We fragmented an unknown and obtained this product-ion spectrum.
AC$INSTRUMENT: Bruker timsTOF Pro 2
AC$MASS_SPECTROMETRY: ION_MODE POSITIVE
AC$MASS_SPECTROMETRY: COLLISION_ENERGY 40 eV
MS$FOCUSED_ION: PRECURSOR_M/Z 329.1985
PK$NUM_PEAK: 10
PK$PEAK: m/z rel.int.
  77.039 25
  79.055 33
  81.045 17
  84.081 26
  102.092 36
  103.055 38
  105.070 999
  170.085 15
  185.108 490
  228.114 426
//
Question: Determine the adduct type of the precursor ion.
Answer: [M+H]+
Question: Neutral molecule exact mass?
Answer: 328.1899
Question: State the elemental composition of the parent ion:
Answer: C18H25N4O2+
Question: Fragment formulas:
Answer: 228.114 C13H14N3O+; 185.108 C12H13N2+; 105.070 C8H9+
Question: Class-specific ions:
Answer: 84.081 = tetrahydropyridinium (piperidine type), 77.039 = phenyl
Question: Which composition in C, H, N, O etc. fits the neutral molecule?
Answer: C18H24N4O2
Question: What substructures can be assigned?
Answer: alcohol, urea, benzene ring, piperidine, imidazole
Question: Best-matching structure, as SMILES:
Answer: c1cccc(CCn2ccnc2CNC(=O)N2CCCC(O)C2)c1
